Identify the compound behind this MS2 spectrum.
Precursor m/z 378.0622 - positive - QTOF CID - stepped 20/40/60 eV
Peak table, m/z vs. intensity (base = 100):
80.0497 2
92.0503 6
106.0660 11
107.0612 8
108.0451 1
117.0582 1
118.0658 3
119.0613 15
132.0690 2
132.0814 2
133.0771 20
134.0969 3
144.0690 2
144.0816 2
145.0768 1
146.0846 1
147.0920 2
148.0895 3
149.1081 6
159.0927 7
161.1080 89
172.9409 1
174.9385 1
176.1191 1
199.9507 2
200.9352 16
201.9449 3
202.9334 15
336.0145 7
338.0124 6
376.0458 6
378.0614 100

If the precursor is [M+H]+, then M = 378.0622 - 1.0073 = 377.0549 Da.
Elemental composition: C17H17BrFN3O, +2.7 ppm, RDBE 10.
The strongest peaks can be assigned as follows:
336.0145 C14H12BrFN3O+, loss of C3H6
200.9352 C7H3BrFO+, loss of C10H15N3
Cleavage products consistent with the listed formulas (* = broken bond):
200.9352 *C(=O)c1ccc(Br)cc1F
Hence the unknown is c1cc(N2CCCC2)ncc1CNC(=O)c1ccc(Br)cc1F, corresponding to C17H17BrFN3O.
